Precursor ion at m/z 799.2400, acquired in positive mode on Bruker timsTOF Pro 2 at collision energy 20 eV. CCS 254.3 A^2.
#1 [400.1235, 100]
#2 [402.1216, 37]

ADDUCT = [2M+H]+
FORMULA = C18H20ClF2N3O3
FRAGMENTS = 400.1235 C18H21ClF2N3O3+
RDBE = 9
